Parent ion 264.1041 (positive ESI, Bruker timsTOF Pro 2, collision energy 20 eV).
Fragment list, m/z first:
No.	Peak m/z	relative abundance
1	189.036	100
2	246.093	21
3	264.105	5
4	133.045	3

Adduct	[M+H]+
Formula	C14H14FNO3
Precursor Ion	C14H15FNO3+
Neutral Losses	H2O (water) to 246.093
Groups	amide; alcohol; benzene ring; furan; aryl fluoride
Smiles	CC(O)CNC(=O)c1ccc(-c2ccccc2F)o1
